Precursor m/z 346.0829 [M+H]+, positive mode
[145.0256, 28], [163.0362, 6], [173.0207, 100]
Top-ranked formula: C14H14F3N3O2S
Formula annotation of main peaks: 173.0207 C8H4F3O+, 145.0256 C7H4F3+
Which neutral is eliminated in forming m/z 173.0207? C6H11N3OS
2D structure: CCCSc1nnc(CNC(=O)c2cccc(C(F)(F)F)c2)o1
MS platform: Orbitrap ID-X
Collision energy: NCE 60%
